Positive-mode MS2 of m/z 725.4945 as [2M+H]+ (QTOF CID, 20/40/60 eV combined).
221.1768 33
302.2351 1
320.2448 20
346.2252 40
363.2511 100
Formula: C18H30N6O2
Which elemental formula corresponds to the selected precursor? C36H61N12O4+
Key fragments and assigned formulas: 363.2511 C18H31N6O2+, 346.2252 C18H28N5O2+, 320.2448 C17H30N5O+, 221.1768 C12H21N4+
Inferred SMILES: CCCC(NC(N)=O)C(=O)N1CCCC(c2nnc3n2CCCCC3)C1
